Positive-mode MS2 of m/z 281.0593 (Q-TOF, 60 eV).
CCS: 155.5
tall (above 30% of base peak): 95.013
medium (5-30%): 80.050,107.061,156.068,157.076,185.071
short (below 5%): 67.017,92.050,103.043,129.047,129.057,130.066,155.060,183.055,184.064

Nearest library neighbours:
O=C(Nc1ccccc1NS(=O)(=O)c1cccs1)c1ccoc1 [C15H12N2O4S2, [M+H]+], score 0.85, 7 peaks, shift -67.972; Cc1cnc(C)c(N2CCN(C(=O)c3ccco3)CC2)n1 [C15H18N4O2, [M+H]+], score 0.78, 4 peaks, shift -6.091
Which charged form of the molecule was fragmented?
[M+H]+
Anyone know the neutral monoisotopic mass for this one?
280.0518
Write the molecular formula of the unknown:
C12H12N2O4S
Major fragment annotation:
185.071 C11H9N2O+, 157.076 C10H9N2+, 156.068 C10H8N2+, 155.060 C10H7N2+, 107.061 C6H7N2+, 95.013 C5H3O2+
rdbe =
8
SMILES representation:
CS(=O)(=O)Nc1ccccc1NC(=O)c1ccco1
